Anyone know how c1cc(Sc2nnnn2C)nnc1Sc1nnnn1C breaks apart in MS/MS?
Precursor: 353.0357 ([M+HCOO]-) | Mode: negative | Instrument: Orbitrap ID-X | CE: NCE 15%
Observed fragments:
s 30-100%: 44.9976 115.0077
m 5-30%: 168.0340 309.0447
